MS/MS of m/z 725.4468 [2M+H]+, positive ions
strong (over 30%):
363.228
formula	C20H30N2O4
instrument	Bruker timsTOF Pro 2
collision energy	20 eV
ccs	276.7
